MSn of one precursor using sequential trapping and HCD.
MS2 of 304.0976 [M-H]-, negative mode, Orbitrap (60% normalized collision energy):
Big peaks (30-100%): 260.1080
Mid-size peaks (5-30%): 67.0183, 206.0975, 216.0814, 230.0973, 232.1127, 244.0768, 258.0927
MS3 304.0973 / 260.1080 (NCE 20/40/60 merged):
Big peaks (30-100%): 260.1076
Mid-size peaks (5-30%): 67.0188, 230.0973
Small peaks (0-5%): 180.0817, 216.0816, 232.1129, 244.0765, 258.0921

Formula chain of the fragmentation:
C19H14NO3-, minus CO2 gives C18H14NO-
Formula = C19H15NO3
Smiles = O=C(O)c1c2c(nc3ccccc13)C(=Cc1ccco1)CCC2
